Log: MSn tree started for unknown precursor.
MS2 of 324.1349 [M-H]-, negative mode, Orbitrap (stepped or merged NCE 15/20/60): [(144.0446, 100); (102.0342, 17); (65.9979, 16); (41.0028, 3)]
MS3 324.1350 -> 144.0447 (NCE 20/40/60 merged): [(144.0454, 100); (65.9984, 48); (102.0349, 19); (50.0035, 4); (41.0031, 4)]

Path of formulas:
C18H18N3O3- -(C9H12N2O2)-> C9H6NO-
1. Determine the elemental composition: C18H19N3O3
2. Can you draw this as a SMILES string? Cn1cccc1C(O)CCNC(=O)c1cc(-c2ccccc2)on1
